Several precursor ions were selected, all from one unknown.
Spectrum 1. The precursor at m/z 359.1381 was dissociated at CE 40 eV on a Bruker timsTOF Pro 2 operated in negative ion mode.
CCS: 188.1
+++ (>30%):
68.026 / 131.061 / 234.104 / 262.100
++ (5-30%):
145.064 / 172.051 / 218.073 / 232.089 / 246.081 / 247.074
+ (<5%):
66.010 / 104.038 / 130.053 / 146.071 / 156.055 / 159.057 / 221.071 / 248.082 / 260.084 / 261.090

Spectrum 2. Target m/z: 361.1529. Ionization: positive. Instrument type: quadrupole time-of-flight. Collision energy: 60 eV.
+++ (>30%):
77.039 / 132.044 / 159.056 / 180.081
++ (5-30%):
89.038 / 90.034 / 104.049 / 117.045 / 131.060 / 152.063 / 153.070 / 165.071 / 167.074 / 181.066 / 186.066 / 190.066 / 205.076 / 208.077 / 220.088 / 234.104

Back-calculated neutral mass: 360.1454 from 359.1381 as [M-H]-, 360.1456 from 361.1529 as [M+H]+.
Assigned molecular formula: C18H16N8O
Major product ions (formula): from the [M+H]+ precursor, 208.077 C14H10NO+; 186.066 C10H8N3O+; 180.081 C13H10N+; 132.044 C8H6NO+; 77.039 C6H5+
Structure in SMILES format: Cc1nnnn1-c1cccc(NC(=O)c2ccccc2Cn2cncn2)c1
